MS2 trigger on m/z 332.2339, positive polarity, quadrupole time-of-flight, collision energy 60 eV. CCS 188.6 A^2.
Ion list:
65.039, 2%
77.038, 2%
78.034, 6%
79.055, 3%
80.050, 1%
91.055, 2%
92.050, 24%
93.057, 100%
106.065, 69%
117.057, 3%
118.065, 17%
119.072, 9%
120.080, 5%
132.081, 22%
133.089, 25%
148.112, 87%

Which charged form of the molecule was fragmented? [M+H]+. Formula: C19H29N3O2. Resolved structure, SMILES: CC(C)CC(NC(=O)NC1CCOC(C2CC2)C1)c1ccccn1.
